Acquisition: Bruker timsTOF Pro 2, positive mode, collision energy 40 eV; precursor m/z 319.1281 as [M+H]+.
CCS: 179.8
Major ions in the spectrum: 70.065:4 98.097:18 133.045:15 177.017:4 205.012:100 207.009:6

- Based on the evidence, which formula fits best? C17H19FN2OS
- Which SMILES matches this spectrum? CN1CCC(NC(=O)c2ccc(-c3ccc(F)cc3)s2)CC1
